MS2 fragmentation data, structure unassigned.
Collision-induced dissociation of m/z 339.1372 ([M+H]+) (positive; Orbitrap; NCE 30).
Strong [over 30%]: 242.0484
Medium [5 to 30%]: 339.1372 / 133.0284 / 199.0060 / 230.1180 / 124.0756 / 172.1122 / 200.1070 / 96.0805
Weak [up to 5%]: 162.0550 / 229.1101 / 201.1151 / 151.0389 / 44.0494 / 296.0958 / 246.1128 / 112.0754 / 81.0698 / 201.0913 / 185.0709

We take [M+H]+, so the intact neutral weighs 339.1372 - 1.0073 = 338.1299 Da.
Mass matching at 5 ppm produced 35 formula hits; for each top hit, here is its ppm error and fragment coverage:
C16H22N2O4S -0.3 ppm, 100%
C14H16F2N6O2 -1.1 ppm, 97%
C9H22N8O2S2 -2.3 ppm, 81%
C15H20FN4O2P -2.6 ppm, 92%
Most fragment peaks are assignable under C16H22N2O4S, so it is kept (-0.3 ppm, RDBE 7).
MS2 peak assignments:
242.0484 C10H12NO4S+, loss of C6H11N
230.1180 C14H16NO2+, loss of C2H7NO2S
200.1070 C13H14NO+, loss of C3H9NO3S
199.0060 C8H7O4S+, loss of C8H16N2
172.1122 C12H14N+, loss of C4H9NO4S
133.0284 C8H5O2+, loss of C8H18N2O2S
124.0756 C7H10NO+, loss of C9H13NO3S
Observed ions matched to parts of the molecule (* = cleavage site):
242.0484 *C(=O)c1ccc(OC)c(S(=O)(=O)N(C)C)c1
230.1180 *c1cc(C(=O)N2CCC(=C)CC2)ccc1OC
200.1070 *c1ccc(C(=O)N2CCC(=C)CC2)cc1*
199.0060 *C(=O)c1ccc(OC)c(S(*)(=O)=O)c1
Structure: C=C1CCN(C(=O)c2ccc(OC)c(S(=O)(=O)N(C)C)c2)CC1 (C16H22N2O4S).
